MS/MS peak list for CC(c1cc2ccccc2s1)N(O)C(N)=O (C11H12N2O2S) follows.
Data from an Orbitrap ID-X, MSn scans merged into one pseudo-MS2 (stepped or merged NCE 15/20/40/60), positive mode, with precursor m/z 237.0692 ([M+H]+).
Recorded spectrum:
{"data": {"78.046": 6, "91.054": 14, "102.046": 10, "115.054": 20, "117.070": 22, "127.054": 3, "128.062": 60, "161.042": [100, "C10H9S+"]}}
